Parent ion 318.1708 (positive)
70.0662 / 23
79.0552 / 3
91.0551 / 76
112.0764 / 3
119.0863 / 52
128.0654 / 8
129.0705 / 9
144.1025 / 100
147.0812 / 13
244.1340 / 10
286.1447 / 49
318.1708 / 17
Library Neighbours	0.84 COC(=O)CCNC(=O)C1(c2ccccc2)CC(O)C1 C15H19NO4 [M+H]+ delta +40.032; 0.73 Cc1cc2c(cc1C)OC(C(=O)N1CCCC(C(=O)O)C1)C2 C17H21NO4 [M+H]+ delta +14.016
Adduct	[M+H]+
Candidate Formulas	C18H23NO4 (+2.6 ppm), C16H25F2NOS (+3.3 ppm), C12H25F2NO6 (-4.6 ppm), C16H20FN5O (-5.2 ppm), C13H23F4NO3 (+6.7 ppm); 25 CHNOPSFCl formulas within 10 ppm
Formula	C18H23NO4
Smiles	COC(=O)CC1CCCN1C(=O)C1(c2ccccc2)CC(O)C1
Instrument	Bruker timsTOF Pro 2
Collision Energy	20/40/60 eV combined
Ccs	171.0
